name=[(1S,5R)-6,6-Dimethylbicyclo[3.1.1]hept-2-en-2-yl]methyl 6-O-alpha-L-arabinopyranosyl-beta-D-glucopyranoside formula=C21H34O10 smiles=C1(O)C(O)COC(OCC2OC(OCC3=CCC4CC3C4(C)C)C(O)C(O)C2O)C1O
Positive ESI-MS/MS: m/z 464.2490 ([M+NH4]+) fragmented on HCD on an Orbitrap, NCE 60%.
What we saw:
45.0333 16 C2H5O+
57.0333 18 C3H5O+
61.0281 15 C2H5O2+
69.0331 31 C4H5O+
73.0280 77 C3H5O2+
79.0538 34 C6H7+
85.0280 53 C4H5O2+
91.0538 20 C7H7+
93.0695 100 C7H9+
95.0488 10 C6H7O+
97.0280 29 C5H5O2+
107.0851 31 C8H11+
